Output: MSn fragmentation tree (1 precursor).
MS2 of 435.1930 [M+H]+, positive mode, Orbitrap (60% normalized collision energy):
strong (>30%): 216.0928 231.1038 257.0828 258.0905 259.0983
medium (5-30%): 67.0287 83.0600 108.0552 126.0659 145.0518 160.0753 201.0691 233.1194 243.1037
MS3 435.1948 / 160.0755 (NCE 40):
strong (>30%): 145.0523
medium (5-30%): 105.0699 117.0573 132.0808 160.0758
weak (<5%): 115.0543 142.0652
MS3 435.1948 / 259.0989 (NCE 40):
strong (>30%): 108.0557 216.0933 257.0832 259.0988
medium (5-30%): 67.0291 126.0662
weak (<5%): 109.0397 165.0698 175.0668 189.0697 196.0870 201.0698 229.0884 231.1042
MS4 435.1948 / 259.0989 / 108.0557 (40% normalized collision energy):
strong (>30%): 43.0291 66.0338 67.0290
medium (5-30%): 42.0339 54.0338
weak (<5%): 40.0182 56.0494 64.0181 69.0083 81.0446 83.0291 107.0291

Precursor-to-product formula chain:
C23H24FN6O2+, minus C13H14FN5O gives C10H10NO+
{"formula": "C23H23FN6O2", "smiles": "CCc1ccc(NC(=O)Cn2nc3cc(C)nc(Nc4ccc(F)c(C)c4)n3c2=O)cc1"}
